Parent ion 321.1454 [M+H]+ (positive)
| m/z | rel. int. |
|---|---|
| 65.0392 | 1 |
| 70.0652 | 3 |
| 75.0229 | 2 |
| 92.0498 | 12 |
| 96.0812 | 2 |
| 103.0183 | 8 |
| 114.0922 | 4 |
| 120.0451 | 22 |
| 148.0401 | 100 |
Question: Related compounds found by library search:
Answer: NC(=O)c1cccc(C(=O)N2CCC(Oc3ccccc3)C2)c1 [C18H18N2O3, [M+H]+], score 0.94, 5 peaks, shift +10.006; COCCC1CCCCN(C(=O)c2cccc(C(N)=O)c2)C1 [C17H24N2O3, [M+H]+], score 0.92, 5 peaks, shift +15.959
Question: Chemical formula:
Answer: C16H20N2O5
Question: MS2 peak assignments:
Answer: 148.0401 C8H6NO2+, 120.0451 C7H6NO+, 114.0922 C6H12NO+, 103.0183 C7H3O+, 92.0498 C6H6N+
Question: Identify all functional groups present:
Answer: carboxylic acid; amide; benzene ring
Question: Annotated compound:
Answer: 3-[1-(3-carbamoylphenyl)-N-[(oxolan-2-yl)methyl]formamido]propanoic acid
Question: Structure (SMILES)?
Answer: NC(=O)c1cccc(C(=O)N(CCC(=O)O)CC2CCCO2)c1
Question: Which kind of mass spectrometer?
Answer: Bruker timsTOF Pro 2
Question: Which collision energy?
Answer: 40 eV
Question: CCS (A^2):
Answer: 171.0
